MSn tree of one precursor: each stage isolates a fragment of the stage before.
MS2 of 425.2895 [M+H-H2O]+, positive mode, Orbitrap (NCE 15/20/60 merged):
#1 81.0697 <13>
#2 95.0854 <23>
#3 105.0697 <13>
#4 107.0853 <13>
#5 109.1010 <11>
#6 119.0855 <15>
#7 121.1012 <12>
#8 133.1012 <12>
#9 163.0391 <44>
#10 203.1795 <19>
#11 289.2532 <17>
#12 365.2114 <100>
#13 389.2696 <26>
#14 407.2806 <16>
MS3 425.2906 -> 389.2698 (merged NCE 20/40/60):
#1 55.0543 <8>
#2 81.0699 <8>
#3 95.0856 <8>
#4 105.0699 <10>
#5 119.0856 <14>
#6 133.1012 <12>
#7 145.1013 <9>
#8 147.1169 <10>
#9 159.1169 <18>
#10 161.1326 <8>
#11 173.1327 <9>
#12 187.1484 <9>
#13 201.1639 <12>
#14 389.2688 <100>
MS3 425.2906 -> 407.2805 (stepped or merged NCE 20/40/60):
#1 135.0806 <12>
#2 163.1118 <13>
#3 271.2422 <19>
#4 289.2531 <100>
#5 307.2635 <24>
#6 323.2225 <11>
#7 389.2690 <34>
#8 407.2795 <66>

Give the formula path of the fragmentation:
C24H41O6+ -(H4O2)-> C24H37O4+
C24H41O6+ -(H2O)-> C24H39O5+
1. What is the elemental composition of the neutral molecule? C24H42O7
2. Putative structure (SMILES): CC(CCOC(=O)CCC(=O)O)CCC1(C)C(C)CCC2(C)C1CC(O)C(O)C2(C)O
